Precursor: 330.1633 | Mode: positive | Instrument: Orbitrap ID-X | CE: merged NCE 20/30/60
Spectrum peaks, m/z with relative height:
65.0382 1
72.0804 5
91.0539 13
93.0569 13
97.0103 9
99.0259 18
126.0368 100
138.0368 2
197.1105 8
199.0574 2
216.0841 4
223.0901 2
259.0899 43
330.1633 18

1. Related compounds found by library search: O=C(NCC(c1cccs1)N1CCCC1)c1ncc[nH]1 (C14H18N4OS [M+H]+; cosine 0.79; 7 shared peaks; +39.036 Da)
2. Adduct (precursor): [M+H]+
3. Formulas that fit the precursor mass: C18H23N3OS (-0.5 ppm), C17H25ClFNO2 (+0.7 ppm), C8H21F2N9OS (+0.7 ppm), C14H26ClF2NO3 (-2.7 ppm), C15H24FN3O2S (-4.0 ppm); 18 CHNOPSFCl formulas within 5 ppm
4. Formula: C18H23N3OS
5. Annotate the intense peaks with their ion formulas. 259.0899 C14H15N2OS+, 126.0368 C6H8NS+, 99.0259 C5H7S+
6. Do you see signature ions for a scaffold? 91.0539 = benzyl/tropylium
7. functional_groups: tertiary amine, urea, benzene ring, pyrrolidine, thiophene
8. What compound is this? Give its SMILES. N(CC(c1ccsc1)N1CCCC1)C(=O)NCc1ccccc1
